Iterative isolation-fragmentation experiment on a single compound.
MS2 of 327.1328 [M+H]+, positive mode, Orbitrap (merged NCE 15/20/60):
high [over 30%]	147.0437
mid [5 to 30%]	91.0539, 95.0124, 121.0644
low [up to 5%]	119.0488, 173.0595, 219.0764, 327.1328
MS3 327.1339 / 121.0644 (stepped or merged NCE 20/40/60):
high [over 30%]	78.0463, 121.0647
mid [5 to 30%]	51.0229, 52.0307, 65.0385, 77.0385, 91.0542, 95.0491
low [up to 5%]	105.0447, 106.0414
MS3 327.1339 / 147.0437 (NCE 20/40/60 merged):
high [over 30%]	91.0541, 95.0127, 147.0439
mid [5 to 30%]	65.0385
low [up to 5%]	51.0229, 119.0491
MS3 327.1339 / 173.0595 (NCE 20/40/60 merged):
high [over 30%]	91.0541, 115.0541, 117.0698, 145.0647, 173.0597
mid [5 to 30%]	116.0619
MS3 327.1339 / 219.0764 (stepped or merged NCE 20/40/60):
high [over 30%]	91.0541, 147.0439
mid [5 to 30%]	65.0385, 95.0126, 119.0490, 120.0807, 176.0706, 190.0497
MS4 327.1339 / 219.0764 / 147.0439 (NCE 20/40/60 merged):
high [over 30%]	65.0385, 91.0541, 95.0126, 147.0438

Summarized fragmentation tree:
C18H19N2O4+, minus C10H10N2O3 gives C8H9O+
C18H19N2O4+, minus C9H12N2O2 gives C9H7O2+
C18H19N2O4+, minus C7H8O gives C11H11N2O3+, minus C2H4N2O gives C9H7O2+
1. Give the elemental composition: C18H18N2O4
2. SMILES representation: COc1ccc(CNC(=O)NCc2ccc(-c3ccco3)o2)cc1
